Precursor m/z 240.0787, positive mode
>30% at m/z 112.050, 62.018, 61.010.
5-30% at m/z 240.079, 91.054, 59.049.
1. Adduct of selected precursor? [M+H-H2O]+
2. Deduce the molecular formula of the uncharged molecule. C10H12FN3O4
3. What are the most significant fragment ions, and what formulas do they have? 112.050 C4H6N3O+, 59.049 C3H7O+
4. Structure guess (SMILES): Nc1ccn(C2C(F)=C(CO)C(O)C2O)c(=O)n1
5. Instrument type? Orbitrap ID-X
6. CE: NCE 45
